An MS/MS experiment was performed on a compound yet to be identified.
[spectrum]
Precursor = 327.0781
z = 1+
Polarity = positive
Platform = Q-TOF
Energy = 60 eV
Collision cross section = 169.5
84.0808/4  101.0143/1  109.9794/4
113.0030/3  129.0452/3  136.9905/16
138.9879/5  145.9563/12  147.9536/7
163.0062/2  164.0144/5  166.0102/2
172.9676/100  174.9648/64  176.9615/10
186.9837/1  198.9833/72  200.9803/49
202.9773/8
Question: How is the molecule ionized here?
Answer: [M+H]+
Question: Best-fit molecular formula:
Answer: C14H16Cl2N4O
Question: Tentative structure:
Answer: n12cc(Cl)cc(Cl)c1nc(CN1CCCCC1C(N)=O)c2
